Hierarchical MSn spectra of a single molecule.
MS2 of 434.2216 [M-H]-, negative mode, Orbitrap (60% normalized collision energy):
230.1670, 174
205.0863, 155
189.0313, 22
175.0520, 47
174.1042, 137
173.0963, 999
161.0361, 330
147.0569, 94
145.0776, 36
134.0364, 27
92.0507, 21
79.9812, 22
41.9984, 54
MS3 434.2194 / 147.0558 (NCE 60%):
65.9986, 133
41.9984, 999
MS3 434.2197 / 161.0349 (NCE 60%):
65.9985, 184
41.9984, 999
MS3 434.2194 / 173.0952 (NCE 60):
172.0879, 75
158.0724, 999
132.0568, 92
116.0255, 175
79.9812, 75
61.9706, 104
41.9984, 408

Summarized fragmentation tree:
C24H28N5O3-, minus C16H21N3O2 gives C8H7N2O-
C24H28N5O3-, minus C16H23N3O gives C8H5N2O2-
C24H28N5O3-, minus C14H17N2O3 gives C10H11N3-
What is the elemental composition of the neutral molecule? C24H29N5O3
Which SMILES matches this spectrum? Cc1nn(C(C)(C)C)c2nc(C(C)C)cc(C(=O)Nc3ccc4c(c3)OCC(=O)N4C)c12
